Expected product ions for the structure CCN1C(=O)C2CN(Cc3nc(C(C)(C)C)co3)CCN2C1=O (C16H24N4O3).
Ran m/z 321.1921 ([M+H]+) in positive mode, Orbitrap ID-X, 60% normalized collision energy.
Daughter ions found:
m_z = [42.034, 54.034, 55.054, 56.049, 57.070, 68.049, 70.065, 83.060, 97.076, 110.096, 125.071, 126.091, 138.091, 153.066, 167.082, 196.108]
ab = [40, 509, 23, 140, 271, 248, 82, 26, 1000, 158, 151, 223, 23, 178, 94, 600]
annotation = ["C2H4N+", "C3H4N+", "C4H7+", "C3H6N+", "C4H9+", "C4H6N+", "C4H8N+", "C4H7N2+", "C5H9N2+", "C7H12N+", "C6H9N2O+", "C7H12NO+", "C8H12NO+", "C7H9N2O2+", "C8H11N2O2+", "C9H14N3O2+"]
